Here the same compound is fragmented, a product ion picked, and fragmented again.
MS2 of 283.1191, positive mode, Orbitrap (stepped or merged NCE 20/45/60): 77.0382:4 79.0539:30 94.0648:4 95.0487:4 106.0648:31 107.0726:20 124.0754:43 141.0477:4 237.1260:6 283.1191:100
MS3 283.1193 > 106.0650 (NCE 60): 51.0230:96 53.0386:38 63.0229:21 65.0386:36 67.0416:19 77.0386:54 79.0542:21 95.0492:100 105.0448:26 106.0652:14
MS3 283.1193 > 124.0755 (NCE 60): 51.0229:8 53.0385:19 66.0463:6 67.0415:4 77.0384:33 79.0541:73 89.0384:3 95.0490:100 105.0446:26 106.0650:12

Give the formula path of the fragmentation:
C15H15N4O2+ -(C8H7N3O2)-> C7H8N+
Question: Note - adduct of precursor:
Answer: [M+H]+
Question: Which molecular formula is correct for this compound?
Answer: C15H14N4O2
Question: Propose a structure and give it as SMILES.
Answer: Cc1cccc(Cn2nc(C)c3c([N+](=O)[O-])cccc32)n1
Question: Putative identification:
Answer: 3-methyl-1-((6-methylpyridin-2-yl)methyl)-4-nitro-1H-indazole
